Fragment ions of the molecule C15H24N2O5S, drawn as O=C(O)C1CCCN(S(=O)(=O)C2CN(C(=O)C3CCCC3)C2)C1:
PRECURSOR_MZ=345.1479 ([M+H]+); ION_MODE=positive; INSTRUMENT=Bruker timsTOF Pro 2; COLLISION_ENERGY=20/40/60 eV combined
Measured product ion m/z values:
<peaks>
(69.070 28%)
(97.065 10%)
(130.087 17%)
(142.087 33%)
(156.102 21%)
(168.102 26%)
(249.091 58%)
(345.148 100%)
</peaks>
